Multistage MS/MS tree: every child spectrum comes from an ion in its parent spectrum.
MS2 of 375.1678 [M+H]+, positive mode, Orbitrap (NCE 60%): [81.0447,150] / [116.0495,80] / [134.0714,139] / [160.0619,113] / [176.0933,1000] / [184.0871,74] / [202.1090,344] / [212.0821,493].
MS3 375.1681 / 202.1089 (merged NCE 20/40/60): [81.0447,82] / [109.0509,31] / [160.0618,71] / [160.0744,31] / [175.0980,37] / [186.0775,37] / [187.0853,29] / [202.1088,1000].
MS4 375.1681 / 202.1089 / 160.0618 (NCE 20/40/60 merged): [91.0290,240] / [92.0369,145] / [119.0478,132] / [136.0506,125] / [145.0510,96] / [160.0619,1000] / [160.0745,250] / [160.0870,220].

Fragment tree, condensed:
C19H19N8O+, minus C9H7N3O gives C10H12N5+, minus C3H6 gives C7H6N5+
1. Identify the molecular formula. C19H18N8O
2. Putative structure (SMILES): Cc1nc2ncnn2c(N2CC(n3nc(-c4ccncc4)ccc3=O)C2)c1C
